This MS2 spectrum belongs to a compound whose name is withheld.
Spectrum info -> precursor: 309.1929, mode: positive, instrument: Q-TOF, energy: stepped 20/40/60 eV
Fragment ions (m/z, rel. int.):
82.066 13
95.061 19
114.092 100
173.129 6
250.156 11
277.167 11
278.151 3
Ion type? [M+H]+. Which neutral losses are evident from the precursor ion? CH5N (methylamine) to 278.151, CH4O (methanol) to 277.167. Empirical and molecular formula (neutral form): C15H24N4O3. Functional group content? amide, methoxy, pyrrolidine, pyrazole. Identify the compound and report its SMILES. C1CCN(C(=O)CCc2cnn(C)c2)C1(COC)C(=O)NC. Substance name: 2-(methoxymethyl)-N-methyl-1-[3-(1-methyl-1H-pyrazol-4-yl)propanoyl]pyrrolidine-2-carboxamide.
